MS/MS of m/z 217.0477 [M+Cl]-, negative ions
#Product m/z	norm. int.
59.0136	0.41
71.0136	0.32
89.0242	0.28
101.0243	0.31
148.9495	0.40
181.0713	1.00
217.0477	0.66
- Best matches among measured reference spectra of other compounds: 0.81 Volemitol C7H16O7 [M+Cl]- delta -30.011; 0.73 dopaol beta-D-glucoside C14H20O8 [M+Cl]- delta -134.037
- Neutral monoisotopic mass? 182.0790
- What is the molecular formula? C6H14O6
- What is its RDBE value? 0
- What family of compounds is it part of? Carbohydrates and carbohydrate conjugates
- Which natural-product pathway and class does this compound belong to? Carbohydrates / Saccharides / Monosaccharides
- Structure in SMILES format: C(O)C(O)C(O)C(O)C(O)CO
- Instrument: Orbitrap ID-X, MSn scans merged into one pseudo-MS2
- Collision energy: stepped or merged NCE 15/20/40/60
